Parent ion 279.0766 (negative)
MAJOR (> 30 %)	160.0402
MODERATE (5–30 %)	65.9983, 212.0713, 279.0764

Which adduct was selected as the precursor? [M-H]-. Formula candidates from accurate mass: C13H16ClF3O (-1.1 ppm), C14H14F2N2S (-2.5 ppm), C16H15ClF2 (+3.0 ppm), C16H12N2O3 (-3.3 ppm), C9H17FN4OS2 (+3.9 ppm); 17 CHNOPSFCl formulas within 5 ppm. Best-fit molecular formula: C16H12N2O3. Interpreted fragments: 160.0402 C9H6NO2-. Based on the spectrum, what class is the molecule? Cinnamic acids and derivatives / Hydroxycinnamic acids and derivatives. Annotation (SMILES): N(C(=O)C(C#N)=Cc1ccc(O)c(O)c1)c1ccccc1. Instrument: Orbitrap ID-X. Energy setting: NCE 30%.
